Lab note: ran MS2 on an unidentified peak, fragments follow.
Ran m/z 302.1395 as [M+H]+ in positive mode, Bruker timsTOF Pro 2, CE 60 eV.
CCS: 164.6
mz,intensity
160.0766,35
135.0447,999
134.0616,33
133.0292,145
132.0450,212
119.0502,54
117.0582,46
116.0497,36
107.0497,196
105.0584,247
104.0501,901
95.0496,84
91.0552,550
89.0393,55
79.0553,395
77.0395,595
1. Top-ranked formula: C17H19NO4
2. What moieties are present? carboxylic acid, tertiary amine, benzene ring, morpholine, furan
3. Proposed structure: Cc1ccc(C2COCCN2Cc2ccccc2C(=O)O)o1
4. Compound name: 2-{[3-(5-methylfuran-2-yl)morpholin-4-yl]methyl}benzoic acid
